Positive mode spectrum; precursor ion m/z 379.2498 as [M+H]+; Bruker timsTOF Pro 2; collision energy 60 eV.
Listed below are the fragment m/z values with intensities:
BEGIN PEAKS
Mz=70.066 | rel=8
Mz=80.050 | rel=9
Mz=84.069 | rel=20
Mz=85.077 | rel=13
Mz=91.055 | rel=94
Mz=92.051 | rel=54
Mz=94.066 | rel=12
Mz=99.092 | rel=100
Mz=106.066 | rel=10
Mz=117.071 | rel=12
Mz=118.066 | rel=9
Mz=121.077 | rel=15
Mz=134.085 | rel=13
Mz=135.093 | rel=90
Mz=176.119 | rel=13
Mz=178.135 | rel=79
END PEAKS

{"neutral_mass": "378.2420", "formula": "C23H30N4O", "fragments": "135.093 C8H11N2+, 99.092 C5H11N2+, 91.055 C7H7+", "groups": "tertiary amine; urea; benzene ring; pyridine; piperazine", "smiles": "O=C(NC(CC1CCC1)c1ccccc1)N1CCN(Cc2ccccn2)CC1", "name": "N-(2-cyclobutyl-1-phenylethyl)-4-[(pyridin-2-yl)methyl]piperazine-1-carboxamide"}
